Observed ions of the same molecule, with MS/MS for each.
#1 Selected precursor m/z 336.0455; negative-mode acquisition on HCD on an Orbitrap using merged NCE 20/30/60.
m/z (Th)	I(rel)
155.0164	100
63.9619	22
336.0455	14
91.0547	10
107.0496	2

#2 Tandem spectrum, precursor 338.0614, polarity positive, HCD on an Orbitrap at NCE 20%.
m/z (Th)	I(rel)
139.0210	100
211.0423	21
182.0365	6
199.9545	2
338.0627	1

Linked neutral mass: 337.0528 from 336.0455 as [M-H]-; 337.0541 from 338.0614 as [M+H]+
Anyone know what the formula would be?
C16H16ClNO3S
What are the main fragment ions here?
from the [M-H]- precursor, 91.0547 C7H7-; 63.9619 O2S-
Output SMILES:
c1(S(=O)(=O)CCC(=O)Nc2ccc(Cl)cc2)ccc(C)cc1
